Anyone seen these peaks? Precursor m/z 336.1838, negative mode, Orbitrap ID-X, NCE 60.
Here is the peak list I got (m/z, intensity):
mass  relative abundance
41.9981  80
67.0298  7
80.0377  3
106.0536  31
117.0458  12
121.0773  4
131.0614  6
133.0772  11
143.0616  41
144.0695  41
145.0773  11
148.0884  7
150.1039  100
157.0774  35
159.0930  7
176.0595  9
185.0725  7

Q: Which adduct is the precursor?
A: [M-H]-
Q: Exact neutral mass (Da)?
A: 337.1903
Q: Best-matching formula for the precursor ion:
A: C19H22N5O-
Q: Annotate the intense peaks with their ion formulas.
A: 150.1039 C8H12N3-, 144.0695 C9H8N2-, 41.9981 CNO-
Q: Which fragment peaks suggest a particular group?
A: 41.9981 = cyanate
Q: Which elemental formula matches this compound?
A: C19H23N5O
Q: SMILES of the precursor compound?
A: CCc1nc2ccccc2n1CC(=O)N1CCCCC1c1ncc[nH]1
